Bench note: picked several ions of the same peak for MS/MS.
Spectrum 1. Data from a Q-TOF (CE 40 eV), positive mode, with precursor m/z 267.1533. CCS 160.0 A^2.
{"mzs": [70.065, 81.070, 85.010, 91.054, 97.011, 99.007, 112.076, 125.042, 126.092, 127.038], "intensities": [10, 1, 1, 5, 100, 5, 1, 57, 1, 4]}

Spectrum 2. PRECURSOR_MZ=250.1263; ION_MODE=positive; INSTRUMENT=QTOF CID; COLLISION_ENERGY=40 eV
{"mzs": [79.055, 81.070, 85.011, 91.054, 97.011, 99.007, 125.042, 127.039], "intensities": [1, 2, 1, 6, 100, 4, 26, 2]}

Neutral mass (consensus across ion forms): 266.1460 from 267.1533 as [M+H]+, 266.1456 from 250.1263 as [M+H-NH3]+
{"formula": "C14H22N2OS", "fragments": "from the [M+H-NH3]+ precursor, 125.042 C7H9S+; 97.011 C5H5S+", "smiles": "CC(Cc1cccs1)N(C)C(=O)CC1(N)CCC1", "name": "2-(1-aminocyclobutyl)-N-methyl-N-[1-(thiophen-2-yl)propan-2-yl]acetamide"}
